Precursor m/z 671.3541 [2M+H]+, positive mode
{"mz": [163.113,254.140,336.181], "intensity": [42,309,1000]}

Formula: C18H25NO5
Precursor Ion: C36H51N2O10+
Smiles: c1cc(C)oc1C1CC(C)CCN1C(=O)C1=CC(O)C(O)C(O)C1
Name: (1R,2S,3R)-5-[4-methyl-2-(5-methylfuran-2-yl)piperidine-1-carbonyl]cyclohex-4-ene-1,2,3-triol
Instrument: Bruker timsTOF Pro 2
Collision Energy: 20 eV
Ccs: 258.9
